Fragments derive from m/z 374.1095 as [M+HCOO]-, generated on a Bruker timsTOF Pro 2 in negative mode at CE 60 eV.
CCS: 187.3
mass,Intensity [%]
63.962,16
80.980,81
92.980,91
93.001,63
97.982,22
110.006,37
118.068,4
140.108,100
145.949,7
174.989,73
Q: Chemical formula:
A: C15H23NO3S2
Q: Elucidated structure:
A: C1CCCCC1CC(=O)NCc1ccc(S(=O)(=O)CC)s1
